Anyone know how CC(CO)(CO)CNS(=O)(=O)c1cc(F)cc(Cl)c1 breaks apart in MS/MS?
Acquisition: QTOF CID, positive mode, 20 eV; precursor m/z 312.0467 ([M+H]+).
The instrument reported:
+ [below 5%] | 209.978 [C6H6ClFNO2S+], 312.047 [C11H16ClFNO4S+]
++ [5-30%] | 85.065 [C5H9O+], 264.026 [C10H12ClFNO2S+], 276.026 [C11H12ClFNO2S+], 294.036 [C11H14ClFNO3S+]
+++ [above 30% of base peak] | 192.953 [C6H3ClFO2S+], 221.979 [C7H6ClFNO2S+]
CCS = 166.0
